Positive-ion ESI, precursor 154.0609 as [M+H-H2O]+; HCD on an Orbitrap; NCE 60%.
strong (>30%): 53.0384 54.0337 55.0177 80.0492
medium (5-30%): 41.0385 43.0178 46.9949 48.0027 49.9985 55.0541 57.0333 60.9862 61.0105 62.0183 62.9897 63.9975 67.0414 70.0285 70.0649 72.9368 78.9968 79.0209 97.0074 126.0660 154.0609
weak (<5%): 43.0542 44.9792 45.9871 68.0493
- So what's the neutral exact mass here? 171.0644
- Precursor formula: C6H8N3O2+
- Annotate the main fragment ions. 126.0660 C5H8N3O+; 80.0492 C5H6N+; 55.0177 C3H3O+; 54.0337 C3H4N+; 53.0384 C4H5+
- Ion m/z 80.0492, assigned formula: C5H6N+
- Losses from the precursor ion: CO (carbon monoxide) to 126.0660
- Predicted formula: C6H9N3O3
- RDBE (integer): 4
- Class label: Amino acids, peptides, and analogues
- Groups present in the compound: carboxylic acid; ketone; primary amine
- Can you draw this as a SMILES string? [N-]=[N+]=CC(=O)CCC(N)C(=O)O
- Which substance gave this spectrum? (2S)-2-amino-6-diazo-5-oxohexanoic acid
